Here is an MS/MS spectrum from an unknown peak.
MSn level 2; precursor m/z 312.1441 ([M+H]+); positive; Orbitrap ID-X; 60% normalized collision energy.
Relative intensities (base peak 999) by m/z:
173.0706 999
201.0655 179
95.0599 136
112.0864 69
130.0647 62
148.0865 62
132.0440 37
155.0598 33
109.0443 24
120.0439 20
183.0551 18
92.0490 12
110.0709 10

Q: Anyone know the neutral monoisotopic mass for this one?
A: 311.1382
Q: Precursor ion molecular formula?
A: C16H18N5O2+
Q: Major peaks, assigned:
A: 201.0655 C11H9N2O2+; 173.0706 C10H9N2O+; 95.0599 C5H7N2+
Q: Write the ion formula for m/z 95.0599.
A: C5H7N2+
Q: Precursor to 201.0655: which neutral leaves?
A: C5H9N3
Q: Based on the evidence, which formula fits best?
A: C16H17N5O2
Q: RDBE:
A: 11
Q: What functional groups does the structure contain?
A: amide; benzene ring; pyrazole; pyrimidine
Q: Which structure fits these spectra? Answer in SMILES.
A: Cc1n[nH]c(C)c1NC(=O)CCc1nc(=O)c2ccccc2[nH]1
